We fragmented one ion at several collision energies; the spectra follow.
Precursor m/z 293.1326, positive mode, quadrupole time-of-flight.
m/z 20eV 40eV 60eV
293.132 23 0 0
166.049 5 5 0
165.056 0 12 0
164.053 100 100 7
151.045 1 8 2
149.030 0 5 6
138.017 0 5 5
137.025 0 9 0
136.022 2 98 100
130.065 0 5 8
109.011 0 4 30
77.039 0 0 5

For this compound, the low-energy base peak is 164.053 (C9H10NS+) and the high-energy base peak is 136.022 (C7H6NS+).
1. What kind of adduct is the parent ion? [M+H]+
2. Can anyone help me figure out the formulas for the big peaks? 164.053 C9H10NS+; 136.022 C7H6NS+; 109.011 C6H5S+
3. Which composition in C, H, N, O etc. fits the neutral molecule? C15H20N2O2S
4. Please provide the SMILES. CC1CN(C(=O)CN2CCSc3ccccc32)CCO1
